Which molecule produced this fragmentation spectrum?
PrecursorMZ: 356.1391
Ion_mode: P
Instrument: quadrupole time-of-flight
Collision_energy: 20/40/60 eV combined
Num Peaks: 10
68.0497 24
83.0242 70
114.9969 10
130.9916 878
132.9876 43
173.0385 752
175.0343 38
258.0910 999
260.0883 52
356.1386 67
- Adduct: [M+H]+
- Enter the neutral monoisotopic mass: 355.1314
- Formula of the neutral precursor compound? C14H21N5O4S
- rdbe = 7
- Substructures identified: alcohol, sulfonamide, pyrrolidine, pyrazole
- Tentative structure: c1c(S(=O)(=O)N2CC(O)CC2c2nc(CC)no2)cnn1C(C)C
